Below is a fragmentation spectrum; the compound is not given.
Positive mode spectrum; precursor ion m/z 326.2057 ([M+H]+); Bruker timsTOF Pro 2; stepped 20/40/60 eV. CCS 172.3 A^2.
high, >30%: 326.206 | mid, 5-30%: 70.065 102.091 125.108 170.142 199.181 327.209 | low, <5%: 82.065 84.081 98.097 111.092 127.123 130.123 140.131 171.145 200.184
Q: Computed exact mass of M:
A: 325.1977
Q: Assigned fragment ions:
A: 199.181 C11H23N2O+, 170.142 C9H18N2O+, 125.108 C7H13N2+, 102.091 C5H12NO+, 70.065 C4H8N+
Q: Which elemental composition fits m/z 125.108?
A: C7H13N2+
Q: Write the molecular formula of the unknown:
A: C14H26F3N3O2
Q: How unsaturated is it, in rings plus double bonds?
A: 2
Q: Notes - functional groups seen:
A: amide, methoxy, tertiary amine, piperazine, trifluoromethyl
Q: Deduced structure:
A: CCC1CN(C(C)C(=O)NCC(F)(F)F)CCN1CCOC
